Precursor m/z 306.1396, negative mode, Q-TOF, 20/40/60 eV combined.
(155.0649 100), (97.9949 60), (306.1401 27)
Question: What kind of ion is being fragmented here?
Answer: [M-H]-
Question: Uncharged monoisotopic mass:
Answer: 307.1467
Question: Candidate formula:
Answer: C14H21N5OS
Question: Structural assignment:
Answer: N(C(=O)NC(C)c1cnn(C)c1)c1ncc(C(C)(C)C)s1
